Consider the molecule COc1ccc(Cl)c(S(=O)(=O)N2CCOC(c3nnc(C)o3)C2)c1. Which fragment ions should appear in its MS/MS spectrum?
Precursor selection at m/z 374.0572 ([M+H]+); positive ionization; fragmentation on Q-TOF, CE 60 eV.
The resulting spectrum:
MZ = [77.039,84.045,85.040,97.992,111.000,111.056,113.016,114.043,125.988,136.051,138.067,141.011,188.977]
intensity = [60,36,33,9,45,13,5,20,100,4,20,28,8]
